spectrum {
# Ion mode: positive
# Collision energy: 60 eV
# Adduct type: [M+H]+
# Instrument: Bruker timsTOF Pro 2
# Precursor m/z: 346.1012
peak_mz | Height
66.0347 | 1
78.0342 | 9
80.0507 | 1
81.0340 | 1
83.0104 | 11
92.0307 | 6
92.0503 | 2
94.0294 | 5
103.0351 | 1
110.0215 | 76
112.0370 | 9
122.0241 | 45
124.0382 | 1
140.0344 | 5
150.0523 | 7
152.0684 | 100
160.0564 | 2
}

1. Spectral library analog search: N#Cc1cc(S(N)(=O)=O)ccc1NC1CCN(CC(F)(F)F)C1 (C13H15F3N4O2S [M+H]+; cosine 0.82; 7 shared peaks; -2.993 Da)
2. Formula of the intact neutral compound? C14H14F3N3O4
3. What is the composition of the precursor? C14H15F3N3O4+
4. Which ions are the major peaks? 152.0684 C6H9F3N+, 122.0241 C6H4NO2+, 110.0215 C3H3F3N+
5. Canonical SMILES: O=C(O)c1ccc(C(=O)NC2CCCN(CC(F)(F)F)C2=O)nc1
